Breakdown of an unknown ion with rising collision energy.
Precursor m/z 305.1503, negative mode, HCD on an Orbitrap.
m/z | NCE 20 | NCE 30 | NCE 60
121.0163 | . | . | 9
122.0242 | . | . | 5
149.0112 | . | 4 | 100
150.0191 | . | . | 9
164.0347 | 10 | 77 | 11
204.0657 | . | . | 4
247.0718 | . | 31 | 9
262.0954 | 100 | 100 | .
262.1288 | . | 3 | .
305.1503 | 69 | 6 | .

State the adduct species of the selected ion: [M-H]-. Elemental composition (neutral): C16H22N2O4. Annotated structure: COc1cc(NC(=O)C2CCCC(=O)N2)ccc1OC(C)C.
